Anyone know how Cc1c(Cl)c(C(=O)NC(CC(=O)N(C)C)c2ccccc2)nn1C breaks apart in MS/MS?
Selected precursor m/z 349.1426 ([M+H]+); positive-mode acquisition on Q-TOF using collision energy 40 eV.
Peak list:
strong (>30%): 157.017 [C6H6ClN2O+]
medium (5-30%): 72.045 [C3H6NO+] 103.055 [C8H7+] 131.050 [C9H7O+]
weak (<5%): 174.044 [C6H9ClN3O+] 262.075 [C13H13ClN3O+]
